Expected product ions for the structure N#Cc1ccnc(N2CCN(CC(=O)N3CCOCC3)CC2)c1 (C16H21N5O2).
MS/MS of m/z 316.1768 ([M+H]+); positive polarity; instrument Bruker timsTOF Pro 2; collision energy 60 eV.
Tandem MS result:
* 76.0177 : 0.07
* 80.0493 : 0.03
* 82.0648 : 0.05
* 98.0840 : 0.03
* 103.0295 : 1.00
* 105.0449 : 0.05
* 117.0440 : 0.02
* 119.0605 : 0.15
* 120.0566 : 0.13
* 130.0402 : 0.11
* 131.0607 : 0.02
* 132.0560 : 0.07
* 144.0562 : 0.28
* 146.0719 : 0.63
* 156.0554 : 0.13
* 157.0639 : 0.20
* 170.0725 : 0.05
* 171.0646 : 0.02
* 172.0876 : 0.98
* 186.0912 : 0.03
CCS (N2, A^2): 184.1
